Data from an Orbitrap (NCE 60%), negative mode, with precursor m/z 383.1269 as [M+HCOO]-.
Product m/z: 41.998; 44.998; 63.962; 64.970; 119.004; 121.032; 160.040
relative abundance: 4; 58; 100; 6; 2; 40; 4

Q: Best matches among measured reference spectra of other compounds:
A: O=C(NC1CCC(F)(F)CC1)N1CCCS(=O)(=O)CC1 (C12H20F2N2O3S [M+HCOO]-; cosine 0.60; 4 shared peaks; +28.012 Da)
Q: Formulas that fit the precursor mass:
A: C15H25F2O2PS (+1.8 ppm), C20H14N6 (+2.1 ppm), C12H15F5N6 (+2.5 ppm), C12H24ClN4O3P (+3.7 ppm), C16H22N2O4S (-3.9 ppm); 35 CHNOPSFCl formulas within 5 ppm
Q: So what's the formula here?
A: C16H22N2O4S
Q: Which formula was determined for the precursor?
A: C17H23N2O6S-
Q: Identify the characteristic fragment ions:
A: 41.998 = cyanate
Q: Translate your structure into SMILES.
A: CC(C)CS(=O)(=O)C1CN(C(=O)CNC(=O)c2ccccc2)C1
